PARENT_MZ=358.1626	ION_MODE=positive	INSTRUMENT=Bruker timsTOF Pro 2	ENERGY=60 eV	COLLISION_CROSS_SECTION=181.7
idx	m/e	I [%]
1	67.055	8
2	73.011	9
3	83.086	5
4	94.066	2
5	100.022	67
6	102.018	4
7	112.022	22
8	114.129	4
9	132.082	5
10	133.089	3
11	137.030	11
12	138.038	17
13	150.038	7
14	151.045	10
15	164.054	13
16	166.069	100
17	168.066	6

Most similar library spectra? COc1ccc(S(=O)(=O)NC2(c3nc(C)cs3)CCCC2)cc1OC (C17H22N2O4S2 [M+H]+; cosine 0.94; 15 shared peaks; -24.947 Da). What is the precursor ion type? [M+H]+. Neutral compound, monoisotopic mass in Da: 357.1545. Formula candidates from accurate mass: C16H27N3O2S2 (+2.4 ppm), C21H24FNOS (-2.6 ppm), C14H29FNO4PS (+4.0 ppm), C10H21F2N7O5 (-5.3 ppm); 60 CHNOPSFCl formulas within 10 ppm. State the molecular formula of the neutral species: C16H27N3O2S2. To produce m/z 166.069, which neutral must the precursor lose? C7H16N2O2S. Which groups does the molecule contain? sulfonamide, thiazole. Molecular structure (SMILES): Cc1csc(C2(NS(=O)(=O)N(C)C3CCCCC3)CCCC2)n1.
